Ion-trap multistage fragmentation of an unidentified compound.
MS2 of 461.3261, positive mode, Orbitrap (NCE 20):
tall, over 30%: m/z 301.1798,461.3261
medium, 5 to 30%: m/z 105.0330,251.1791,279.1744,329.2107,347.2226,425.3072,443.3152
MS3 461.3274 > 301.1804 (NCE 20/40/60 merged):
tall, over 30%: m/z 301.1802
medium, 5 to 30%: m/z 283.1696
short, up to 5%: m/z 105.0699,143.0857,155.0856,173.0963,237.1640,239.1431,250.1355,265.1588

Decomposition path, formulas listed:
C28H45O5+ -(C9H20O2)-> C19H25O3+
{"adduct": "[M+H-H2O]+", "formula": "C28H46O6", "class": "Bile acids, alcohols and derivatives", "smiles": "CC(C)C(C)CC(O)C(C)(O)C1CCC2(O)C3=CC(=O)C4CC(O)C(O)CC4(C)C3CCC12C", "main_genus": "Polyporus"}
